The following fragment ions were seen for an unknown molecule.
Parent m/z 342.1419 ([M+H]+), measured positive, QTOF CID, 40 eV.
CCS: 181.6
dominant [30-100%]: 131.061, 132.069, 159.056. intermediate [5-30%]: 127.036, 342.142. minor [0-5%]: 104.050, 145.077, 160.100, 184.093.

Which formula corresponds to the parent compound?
C19H17F2N3O
Candidate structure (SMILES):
O=C(Cc1c[nH]c2ncccc12)N(Cc1c(F)cccc1F)C1CC1
Compound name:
N-cyclopropyl-N-[(2,6-difluorophenyl)methyl]-2-{1H-pyrrolo[2,3-b]pyridin-3-yl}acetamide
